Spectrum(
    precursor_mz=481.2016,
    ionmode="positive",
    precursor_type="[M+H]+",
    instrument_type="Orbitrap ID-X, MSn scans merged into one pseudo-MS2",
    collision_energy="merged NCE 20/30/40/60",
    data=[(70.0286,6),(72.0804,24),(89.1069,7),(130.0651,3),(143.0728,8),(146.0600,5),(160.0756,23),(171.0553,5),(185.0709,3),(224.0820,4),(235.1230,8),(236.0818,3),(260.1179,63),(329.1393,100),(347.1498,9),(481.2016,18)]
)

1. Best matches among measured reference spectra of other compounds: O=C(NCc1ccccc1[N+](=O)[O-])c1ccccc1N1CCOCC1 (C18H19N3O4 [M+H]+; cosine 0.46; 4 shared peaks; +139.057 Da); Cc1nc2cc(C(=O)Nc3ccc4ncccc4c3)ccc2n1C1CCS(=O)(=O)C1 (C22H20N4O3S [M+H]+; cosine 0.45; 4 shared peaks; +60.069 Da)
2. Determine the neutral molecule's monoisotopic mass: 480.1944
3. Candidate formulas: C24H28N6O3S (-0.1 ppm), C20H31ClF2N4O5 (-1.6 ppm), C17H39ClFN4O2PS2 (+3.9 ppm), C20H36N2O7S2 (-4.3 ppm), C18H30F2N6O5S (-4.8 ppm); 146 CHNOPSFCl formulas within 5 ppm
4. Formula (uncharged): C24H28N6O3S
5. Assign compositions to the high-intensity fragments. 224.0820 C13H10N3O+, 185.0709 C11H9N2O+, 171.0553 C10H7N2O+, 146.0600 C9H8NO+, 130.0651 C9H8N+, 89.1069 C4H13N2+, 72.0804 C4H10N+
6. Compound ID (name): Sulfatinib
7. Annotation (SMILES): Cc1cc2cc(Oc3ccnc(Nc4cccc(CS(=O)(=O)NCCN(C)C)c4)n3)ccc2[nH]1
